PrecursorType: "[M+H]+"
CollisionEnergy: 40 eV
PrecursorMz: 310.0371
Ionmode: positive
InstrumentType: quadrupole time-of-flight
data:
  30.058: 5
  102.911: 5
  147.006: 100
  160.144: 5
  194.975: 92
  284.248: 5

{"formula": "C11H10F3NO4S", "smiles": "O=C(O)C1CCN(S(=O)(=O)c2ccc(F)c(F)c2F)C1"}
